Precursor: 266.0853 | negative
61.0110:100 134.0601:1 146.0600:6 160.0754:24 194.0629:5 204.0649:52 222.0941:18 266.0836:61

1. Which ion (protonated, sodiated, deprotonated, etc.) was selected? [M-H]-
2. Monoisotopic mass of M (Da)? 267.0929
3. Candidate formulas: C11H19F2NS2 (-0.5 ppm), C13H17NO3S (-1.3 ppm), C8H18ClN5OS (+1.9 ppm), C11H11F2N5O (-2.2 ppm), C10H15F2NO5 (+2.8 ppm); 8 CHNOPSFCl formulas within 5 ppm
4. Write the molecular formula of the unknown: C13H17NO3S
5. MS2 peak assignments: 222.0941 C12H16NOS-, 204.0649 C11H10NO3-, 160.0754 C10H10NO-, 146.0600 C9H8NO-, 61.0110 C2H5S-
6. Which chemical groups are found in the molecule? carboxylic acid, amide, thioether, benzene ring
7. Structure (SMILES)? CCSCCC(NC(=O)c1ccccc1)C(=O)O
8. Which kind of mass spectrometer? Orbitrap ID-X
9. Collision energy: NCE 20%
